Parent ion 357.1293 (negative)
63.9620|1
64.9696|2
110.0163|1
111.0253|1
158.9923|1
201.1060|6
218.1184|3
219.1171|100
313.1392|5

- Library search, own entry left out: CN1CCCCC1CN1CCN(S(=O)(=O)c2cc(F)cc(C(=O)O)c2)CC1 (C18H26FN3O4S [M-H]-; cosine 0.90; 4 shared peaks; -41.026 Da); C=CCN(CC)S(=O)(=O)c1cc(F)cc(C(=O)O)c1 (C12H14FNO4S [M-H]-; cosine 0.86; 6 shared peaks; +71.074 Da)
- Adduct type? [M-H]-
- Based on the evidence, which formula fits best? C16H23FN2O4S
- Structure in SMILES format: CC1(C)CCCN(CCNS(=O)(=O)c2cc(F)cc(C(=O)O)c2)C1
- Any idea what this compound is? 3-{[2-(3,3-dimethylpiperidin-1-yl)ethyl]sulfamoyl}-5-fluorobenzoic acid
- MS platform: Bruker timsTOF Pro 2
- CE: 40 eV
- Collision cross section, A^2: 190.5
